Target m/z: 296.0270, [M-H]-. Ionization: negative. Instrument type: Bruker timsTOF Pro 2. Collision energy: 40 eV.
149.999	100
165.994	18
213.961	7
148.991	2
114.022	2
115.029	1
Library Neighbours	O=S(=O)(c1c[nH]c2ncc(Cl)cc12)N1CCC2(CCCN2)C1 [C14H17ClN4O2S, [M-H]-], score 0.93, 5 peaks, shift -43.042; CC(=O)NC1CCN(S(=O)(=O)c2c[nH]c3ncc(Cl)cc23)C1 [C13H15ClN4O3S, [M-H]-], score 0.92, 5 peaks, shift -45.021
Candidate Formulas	C8H15Cl2F2NO4 (-1.2 ppm), C12H12ClN3O2S (+1.4 ppm), C10H11N5O2S2 (-3.8 ppm), C6H12F4N3O2PS (+6.3 ppm); 60 CHNOPSFCl formulas within 10 ppm
Formula	C12H12ClN3O2S
Fragments	213.961 C7H3ClN2O2S-, 149.999 C7H3ClN2-
Name	N-(but-2-yn-1-yl)-5-chloro-N-methyl-1H-pyrrolo[2,3-b]pyridine-3-sulfonamide
Smiles	CC#CCN(C)S(=O)(=O)c1c[nH]c2ncc(Cl)cc12
